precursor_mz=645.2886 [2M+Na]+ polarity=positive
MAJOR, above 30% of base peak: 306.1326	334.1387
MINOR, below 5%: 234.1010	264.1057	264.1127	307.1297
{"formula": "C15H17N7O", "smiles": "CC(C)c1cc(C(=O)NCc2nnn[nH]2)nn1-c1ccccc1", "name": "1-phenyl-5-(propan-2-yl)-N-[(1H-1,2,3,4-tetrazol-5-yl)methyl]-1H-pyrazole-3-carboxamide", "instrument": "Bruker timsTOF Pro 2", "collision_energy": "20/40/60 eV combined", "ccs": "263.4"}
